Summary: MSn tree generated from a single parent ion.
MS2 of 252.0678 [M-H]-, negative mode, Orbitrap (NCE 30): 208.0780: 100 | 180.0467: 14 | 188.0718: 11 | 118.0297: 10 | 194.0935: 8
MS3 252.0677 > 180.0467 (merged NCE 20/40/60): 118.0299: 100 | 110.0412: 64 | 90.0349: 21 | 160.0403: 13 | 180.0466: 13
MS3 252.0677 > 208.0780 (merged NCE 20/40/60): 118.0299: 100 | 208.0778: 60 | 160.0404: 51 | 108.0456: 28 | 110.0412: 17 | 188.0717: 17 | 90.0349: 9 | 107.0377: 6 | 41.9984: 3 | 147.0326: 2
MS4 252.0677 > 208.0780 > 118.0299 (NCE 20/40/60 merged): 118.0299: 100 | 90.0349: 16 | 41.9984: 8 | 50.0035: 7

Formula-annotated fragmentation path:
C12H11FNO4- -(C3H4O2)-> C9H7FNO2-
C12H11FNO4- -(CO2)-> C11H11FNO2- -(C4H7FO)-> C7H4NO-
Formula: C12H12FNO4
Name: 4-fluoro-3-[(2S)-oxolane-2-amido]benzoic acid
Smiles: O=C(O)c1ccc(F)c(NC(=O)C2CCCO2)c1
